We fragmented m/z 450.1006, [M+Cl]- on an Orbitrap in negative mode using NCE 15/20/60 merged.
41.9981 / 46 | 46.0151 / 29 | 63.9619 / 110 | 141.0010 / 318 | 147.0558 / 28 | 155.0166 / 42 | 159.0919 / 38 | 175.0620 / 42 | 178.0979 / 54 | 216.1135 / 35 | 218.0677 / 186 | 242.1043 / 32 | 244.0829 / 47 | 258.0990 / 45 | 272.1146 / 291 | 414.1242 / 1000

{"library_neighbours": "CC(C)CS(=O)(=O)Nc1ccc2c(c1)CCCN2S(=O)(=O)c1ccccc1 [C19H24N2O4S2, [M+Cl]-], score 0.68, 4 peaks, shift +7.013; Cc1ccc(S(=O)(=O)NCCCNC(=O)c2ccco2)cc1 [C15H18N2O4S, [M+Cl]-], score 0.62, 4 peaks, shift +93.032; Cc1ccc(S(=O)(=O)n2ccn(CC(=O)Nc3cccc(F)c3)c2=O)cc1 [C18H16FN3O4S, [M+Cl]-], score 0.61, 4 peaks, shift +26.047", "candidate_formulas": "C19H21N5O4S (-0.5 ppm), C16H22FN5O5S (-3.3 ppm), C13H26ClN5O6S (+4.7 ppm), C19H18FN5O5 (+4.8 ppm); 88 CHNOPSFCl formulas within 5 ppm", "formula": "C19H21N5O4S", "fragments": "414.1242 C19H20N5O4S-; 272.1146 C13H14N5O2-; 218.0677 C9H8N5O2-; 178.0979 C9H12N3O-; 63.9619 O2S-", "diagnostic_ions": "41.9981 = cyanate", "smiles": "CCC(CS(=O)(=O)c1ccccc1)NC(=O)c1cnn(-c2ccc(=O)[nH]n2)c1C", "name": "N-[1-(benzenesulfonyl)butan-2-yl]-5-methyl-1-(6-oxo-1,6-dihydropyridazin-3-yl)-1H-pyrazole-4-carboxamide"}
